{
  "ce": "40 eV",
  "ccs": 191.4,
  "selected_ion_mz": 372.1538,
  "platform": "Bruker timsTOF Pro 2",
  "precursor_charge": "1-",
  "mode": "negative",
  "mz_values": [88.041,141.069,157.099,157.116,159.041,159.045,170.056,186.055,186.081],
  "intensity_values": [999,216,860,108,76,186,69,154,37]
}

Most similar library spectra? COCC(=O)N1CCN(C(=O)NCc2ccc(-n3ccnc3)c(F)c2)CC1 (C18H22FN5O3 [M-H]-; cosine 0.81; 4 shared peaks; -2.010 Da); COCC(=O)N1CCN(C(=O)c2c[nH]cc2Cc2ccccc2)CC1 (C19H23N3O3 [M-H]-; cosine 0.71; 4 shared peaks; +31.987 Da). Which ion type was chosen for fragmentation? [M-H]-. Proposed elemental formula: C17H22F3N3O3. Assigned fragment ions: 159.041 C8H6F3-; 157.099 C7H13N2O2-; 88.041 C3H6NO2-. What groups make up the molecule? amide, methoxy, urea, benzene ring, piperazine, trifluoromethyl. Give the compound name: 4-(2-methoxyacetyl)-N-{[2-methyl-4-(trifluoromethyl)phenyl]methyl}piperazine-1-carboxamide. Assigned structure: COCC(=O)N1CCN(C(=O)NCc2ccc(C(F)(F)F)cc2C)CC1.
